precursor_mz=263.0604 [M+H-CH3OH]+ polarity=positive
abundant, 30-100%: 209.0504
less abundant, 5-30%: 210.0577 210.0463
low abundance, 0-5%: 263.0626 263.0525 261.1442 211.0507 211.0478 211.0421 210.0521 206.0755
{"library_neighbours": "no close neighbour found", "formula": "C12H14N4O3S", "fragments": "209.0504 C8H9N4OS+", "smiles": "COC(=O)CCSc1nncn1-c1ccc(OC)nc1", "instrument": "Bruker timsTOF Pro 2", "collision_energy": "20 eV", "ccs": "153.7"}
